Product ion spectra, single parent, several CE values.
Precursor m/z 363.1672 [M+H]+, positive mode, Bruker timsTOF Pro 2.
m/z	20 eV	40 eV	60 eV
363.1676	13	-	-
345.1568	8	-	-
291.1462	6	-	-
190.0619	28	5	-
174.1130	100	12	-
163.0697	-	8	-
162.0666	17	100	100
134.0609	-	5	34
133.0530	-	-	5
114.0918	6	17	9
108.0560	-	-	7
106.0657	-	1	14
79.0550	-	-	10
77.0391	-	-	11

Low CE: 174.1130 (C8H16NO3+) most intense. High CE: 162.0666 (C8H8N3O+) most intense.
fragments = 190.0619 C9H8N3O2+; 174.1130 C8H16NO3+; 162.0666 C8H8N3O+; 134.0609 C8H8NO+; 114.0918 C6H12NO+; 106.0657 C7H8N+
formula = C17H22N4O5
smiles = Cc1[nH]c2ccnn2c(=O)c1CC(=O)N(CCC(=O)O)CC1CCCO1
